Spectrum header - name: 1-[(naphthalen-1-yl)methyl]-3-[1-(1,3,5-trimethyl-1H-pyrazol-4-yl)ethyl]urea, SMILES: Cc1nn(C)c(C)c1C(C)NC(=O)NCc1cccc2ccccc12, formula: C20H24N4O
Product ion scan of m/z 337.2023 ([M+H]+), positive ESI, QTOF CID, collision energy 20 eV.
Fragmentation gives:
data:
  111.0921: 58  # C6H11N2+
  137.1077: 100  # C8H13N2+
  180.1137: 8  # C9H14N3O+
  337.2028: 94  # C20H25N4O+
CCS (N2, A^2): 177.2
